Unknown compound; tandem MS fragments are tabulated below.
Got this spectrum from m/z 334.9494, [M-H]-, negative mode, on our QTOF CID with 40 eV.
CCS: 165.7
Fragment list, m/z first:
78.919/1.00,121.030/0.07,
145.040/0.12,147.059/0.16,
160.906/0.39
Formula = C13H9BrN2O2S
Smiles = O=C1CN(C(=O)c2ccc(Br)s2)c2ccccc2N1
